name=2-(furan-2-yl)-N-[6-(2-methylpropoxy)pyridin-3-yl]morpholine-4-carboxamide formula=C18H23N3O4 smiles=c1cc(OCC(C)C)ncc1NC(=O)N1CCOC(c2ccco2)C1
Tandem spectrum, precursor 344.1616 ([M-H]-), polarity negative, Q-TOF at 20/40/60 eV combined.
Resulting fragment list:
mz=84.0462 height=15 assignment=C4H6NO-
mz=108.0332 height=21 assignment=C5H4N2O-
mz=109.0313 height=4 assignment=C6H5O2-
mz=120.0454 height=8 assignment=C7H6NO-
mz=122.0610 height=23 assignment=C7H8NO-
mz=134.0608 height=8 assignment=C8H8NO-
mz=135.0199 height=9 assignment=C6H3N2O2-
mz=152.0718 height=54 assignment=C8H10NO2-
mz=165.1034 height=18 assignment=C9H13N2O-
mz=191.0830 height=2 assignment=C10H11N2O2-
mz=287.0912 height=5 assignment=C14H13N3O4-
mz=344.1622 height=100 assignment=C18H22N3O4-
